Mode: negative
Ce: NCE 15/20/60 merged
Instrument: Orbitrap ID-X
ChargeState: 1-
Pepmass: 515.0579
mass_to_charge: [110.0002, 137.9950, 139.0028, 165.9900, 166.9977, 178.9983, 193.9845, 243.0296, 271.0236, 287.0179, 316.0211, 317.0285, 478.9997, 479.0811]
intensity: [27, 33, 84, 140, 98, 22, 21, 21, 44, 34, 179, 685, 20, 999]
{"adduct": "[M+Cl]-", "neutral_mass": "480.0904", "formula": "C21H20O13", "precursor_ion": "C21H20ClO13-", "fragments": "479.0811 C21H19O13-", "neutral_losses": "ClH (hydrogen chloride) to 479.0811", "class": "Flavonoids / Flavonoid glycosides", "np_class": "Shikimates and Phenylpropanoids; Flavonoids; Flavonols", "smiles": "O=c1c(O)c(-c2ccc(O)c(O)c2)oc2cc(OC3OC(CO)C(O)C(O)C3O)c(O)c(O)c12", "name": "Quercetagitrin", "reported_from": "Tagetes erecta, Achillea biebersteinii, Tagetes patula, Tagetes lucida and 5 more"}
